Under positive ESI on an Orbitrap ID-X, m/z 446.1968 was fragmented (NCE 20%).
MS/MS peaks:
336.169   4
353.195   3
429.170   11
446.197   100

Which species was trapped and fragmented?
[M+H]+
Mass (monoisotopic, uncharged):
445.1896
What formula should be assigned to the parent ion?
C20H28N7O3S+
Fragmentation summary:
429.170 C20H25N6O3S+
What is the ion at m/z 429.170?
C20H25N6O3S+
Losses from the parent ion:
H3N (ammonia) to 429.170
Give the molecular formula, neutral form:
C20H27N7O3S
Rings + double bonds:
11
State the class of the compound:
Diazinanes / Piperazines
Anyone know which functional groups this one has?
amide; aniline nitrogen; sulfonamide; benzene ring; piperazine; pyrimidine
Canonical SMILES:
CCS(=O)(=O)N1CCN(c2ccc(Nc3ncc(C(N)=O)c(NC4CC4)n3)cc2)CC1
What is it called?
Cerdulatinib
